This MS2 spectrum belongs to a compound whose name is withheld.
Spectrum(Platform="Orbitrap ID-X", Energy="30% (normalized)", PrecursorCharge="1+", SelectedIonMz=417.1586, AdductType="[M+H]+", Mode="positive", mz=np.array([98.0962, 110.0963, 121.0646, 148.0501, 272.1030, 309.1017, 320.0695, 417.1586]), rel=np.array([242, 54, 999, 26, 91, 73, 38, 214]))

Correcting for [M+H]+, the parent compound comes out at 417.1586 - 1.0073 = 416.1513 Da.
Tolerance 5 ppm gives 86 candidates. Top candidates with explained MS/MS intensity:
C18H26F2N4OS2 -0.7 ppm, 100%
C16H28F3N2O3PS +0.7 ppm, 100%
C15H25ClN8O2S +0.8 ppm, 100%
C20H24N4O4S -1.2 ppm, 100%
C14H25N8O3PS +1.3 ppm, 100%
Tie-break: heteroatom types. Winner C20H24N4O4S (-1.2 ppm, RDBE 11); runner-up C18H26F2N4OS2 needs more element kinds.
Sub-formulas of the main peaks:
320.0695 C14H14N3O4S+, loss of C6H11N
309.1017 C13H17N4O3S+, loss of C7H8O
121.0646 C8H9O+, loss of C12H16N4O3S
98.0962 C6H12N+, loss of C14H13N3O4S
Fragment-to-structure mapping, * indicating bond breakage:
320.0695 *S(=O)(=O)c1ccc2nn(Cc3cccc(OC)c3)c(=O)n2c1
309.1017 *Cn1nc2ccc(S(=O)(=O)N3CCC(C)CC3)cn2c1=O
121.0646 *Cc1cccc(OC)c1
98.0962 *N1CCC(C)CC1
The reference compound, COc1cccc(Cn2nc3ccc(S(=O)(=O)N4CCC(C)CC4)cn3c2=O)c1, has the formula C20H24N4O4S.
